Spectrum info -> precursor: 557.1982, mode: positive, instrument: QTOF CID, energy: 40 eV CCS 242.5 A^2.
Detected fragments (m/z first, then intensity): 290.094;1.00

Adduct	[2M+Na]+
Formula	C12H17N3O2S
Rdbe	6
